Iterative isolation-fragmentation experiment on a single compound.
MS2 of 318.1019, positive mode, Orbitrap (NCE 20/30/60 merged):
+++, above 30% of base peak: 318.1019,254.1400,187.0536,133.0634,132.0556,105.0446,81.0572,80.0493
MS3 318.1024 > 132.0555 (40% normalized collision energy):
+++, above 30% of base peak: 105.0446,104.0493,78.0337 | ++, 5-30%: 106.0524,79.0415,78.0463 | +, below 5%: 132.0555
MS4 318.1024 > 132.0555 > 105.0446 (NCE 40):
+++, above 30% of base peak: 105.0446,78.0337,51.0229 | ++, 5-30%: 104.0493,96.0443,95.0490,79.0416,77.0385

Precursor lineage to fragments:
C14H16N5O2S+ -(C7H10N2O2S)-> C7H6N3+ -(CHN)-> C6H5N2+
Adduct	[M+H]+
Formula	C14H15N5O2S
Smiles	Cn1nc(C2CC2)cc1S(=O)(=O)Nc1cccc2[nH]ncc12
